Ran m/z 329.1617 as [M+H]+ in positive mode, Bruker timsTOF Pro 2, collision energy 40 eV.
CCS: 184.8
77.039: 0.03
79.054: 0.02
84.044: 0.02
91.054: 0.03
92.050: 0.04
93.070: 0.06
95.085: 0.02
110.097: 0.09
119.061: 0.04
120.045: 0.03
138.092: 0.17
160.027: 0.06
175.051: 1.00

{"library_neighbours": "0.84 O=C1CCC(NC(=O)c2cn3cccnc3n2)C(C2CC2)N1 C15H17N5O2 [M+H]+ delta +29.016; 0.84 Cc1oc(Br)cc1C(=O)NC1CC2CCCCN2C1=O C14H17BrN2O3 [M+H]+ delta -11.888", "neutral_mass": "328.1535", "formula": "C17H20N4O3", "smiles": "COc1cccc2c(C(=O)NC3CCC(=O)NC3C3CC3)n[nH]c12"}
